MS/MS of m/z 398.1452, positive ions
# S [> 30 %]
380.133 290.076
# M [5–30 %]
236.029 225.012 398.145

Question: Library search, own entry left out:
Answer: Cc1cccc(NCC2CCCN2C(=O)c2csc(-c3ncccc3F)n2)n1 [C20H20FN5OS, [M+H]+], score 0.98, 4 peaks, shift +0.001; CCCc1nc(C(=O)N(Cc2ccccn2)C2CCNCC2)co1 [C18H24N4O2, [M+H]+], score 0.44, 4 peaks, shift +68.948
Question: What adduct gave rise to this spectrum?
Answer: [M+H]+
Question: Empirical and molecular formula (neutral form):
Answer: C20H20FN5OS
Question: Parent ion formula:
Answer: C20H21FN5OS+
Question: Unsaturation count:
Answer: 13
Question: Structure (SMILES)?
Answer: Cn1c(=O)c2sccc2n2c(CN3CCC(Cc4ccc(F)cc4)C3)nnc12
Question: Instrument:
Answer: Orbitrap ID-X
Question: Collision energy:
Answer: NCE 30
